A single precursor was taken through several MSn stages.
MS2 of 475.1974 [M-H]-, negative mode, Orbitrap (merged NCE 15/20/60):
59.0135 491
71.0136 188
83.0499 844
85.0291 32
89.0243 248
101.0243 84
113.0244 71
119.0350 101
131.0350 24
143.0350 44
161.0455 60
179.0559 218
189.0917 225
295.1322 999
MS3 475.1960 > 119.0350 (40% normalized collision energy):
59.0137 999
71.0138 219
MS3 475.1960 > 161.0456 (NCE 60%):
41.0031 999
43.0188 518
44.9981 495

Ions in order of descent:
C25H31O9- -(C21H24O5)-> C4H7O4-
C25H31O9- -(C19H22O4)-> C6H9O5-
- So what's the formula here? C25H32O9
- Biosynthetic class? Shikimates and Phenylpropanoids / Diarylheptanoids / Linear diarylheptanoids
- Structure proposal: O=C(CCc1ccc(O)cc1)CC(CCc1ccc(O)cc1)OC1OC(CO)C(O)C(O)C1O
- Identity: 1,7-bis(4-hydroxyphenyl)-5-[(2R,3R,4S,5S,6R)-3,4,5-trihydroxy-6-(hydroxymethyl)oxan-2-yl]oxyheptan-3-one
